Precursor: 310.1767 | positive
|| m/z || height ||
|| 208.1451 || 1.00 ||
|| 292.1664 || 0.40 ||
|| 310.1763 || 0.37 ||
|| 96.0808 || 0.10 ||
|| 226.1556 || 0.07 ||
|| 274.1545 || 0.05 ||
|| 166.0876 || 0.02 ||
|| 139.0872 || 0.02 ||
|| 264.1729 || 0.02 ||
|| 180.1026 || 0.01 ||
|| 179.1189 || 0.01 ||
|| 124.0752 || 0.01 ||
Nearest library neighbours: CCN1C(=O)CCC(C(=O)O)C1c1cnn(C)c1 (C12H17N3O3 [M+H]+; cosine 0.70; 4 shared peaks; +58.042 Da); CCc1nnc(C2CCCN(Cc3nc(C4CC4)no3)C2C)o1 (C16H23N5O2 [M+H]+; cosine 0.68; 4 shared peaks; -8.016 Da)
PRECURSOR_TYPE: [M+H]+
What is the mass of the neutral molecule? 309.1689
Which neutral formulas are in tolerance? C15H23N3O4 (+1.8 ppm), C18H22F3N (-3.3 ppm), C13H28NO5P (-3.5 ppm), C15H23F4NO (-7.0 ppm); 21 CHNOPSFCl formulas within 10 ppm
Empirical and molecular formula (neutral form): C15H23N3O4
What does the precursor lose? H2O (water) to 292.1664; H4O2 (two waters) to 274.1545
What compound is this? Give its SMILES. CC(C)c1noc(CC2(O)CCCN(C(=O)C3(O)CC3)C2)n1
Instrument: Bruker timsTOF Pro 2
CE: 20 eV
Collision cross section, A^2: 168.4
